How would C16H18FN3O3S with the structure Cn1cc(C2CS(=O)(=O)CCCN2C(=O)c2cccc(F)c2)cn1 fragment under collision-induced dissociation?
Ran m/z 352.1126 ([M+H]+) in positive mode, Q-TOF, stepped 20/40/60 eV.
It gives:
352.1129;999 123.0251;651 95.0302;264 213.0693;40 180.0827;31 108.0693;30 107.0617;22 109.0771;21 75.0233;21
